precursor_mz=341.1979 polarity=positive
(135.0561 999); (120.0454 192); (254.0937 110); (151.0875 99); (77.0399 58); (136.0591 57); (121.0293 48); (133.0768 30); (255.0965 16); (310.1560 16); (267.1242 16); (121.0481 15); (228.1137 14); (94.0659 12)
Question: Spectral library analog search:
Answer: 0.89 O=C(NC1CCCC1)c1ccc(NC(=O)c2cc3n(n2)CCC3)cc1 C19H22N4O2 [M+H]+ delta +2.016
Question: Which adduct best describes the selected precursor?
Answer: [M+H]+
Question: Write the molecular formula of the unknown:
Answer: C19H24N4O2
Question: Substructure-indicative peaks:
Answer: 77.0399 = phenyl
Question: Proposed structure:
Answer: CC(C)(C)n1nc(C(=O)Nc2ccc(C(=O)NC)cc2)cc1C1CC1
Question: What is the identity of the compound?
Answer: 1-tert-butyl-5-cyclopropyl-N-[4-(methylcarbamoyl)phenyl]-1H-pyrazole-3-carboxamide
Question: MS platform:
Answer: Bruker timsTOF Pro 2
Question: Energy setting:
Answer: 40 eV
Question: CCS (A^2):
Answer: 196.3
